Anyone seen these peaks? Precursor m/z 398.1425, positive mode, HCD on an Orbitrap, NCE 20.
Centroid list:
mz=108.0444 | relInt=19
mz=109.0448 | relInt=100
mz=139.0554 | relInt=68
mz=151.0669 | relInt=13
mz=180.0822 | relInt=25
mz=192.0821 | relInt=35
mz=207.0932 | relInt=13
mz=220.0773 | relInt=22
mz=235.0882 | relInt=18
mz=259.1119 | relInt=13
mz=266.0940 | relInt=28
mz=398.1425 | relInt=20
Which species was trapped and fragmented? [M+H]+. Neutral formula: C20H17F2N5O2. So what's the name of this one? 5-{1-[2-(4-fluorophenoxy)ethyl]-5-methyl-1H-1,2,3-triazol-4-yl}-3-[(3-fluorophenyl)methyl]-1,2,4-oxadiazole. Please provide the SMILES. Cc1c(-c2nc(Cc3cccc(F)c3)no2)nnn1CCOc1ccc(F)cc1.
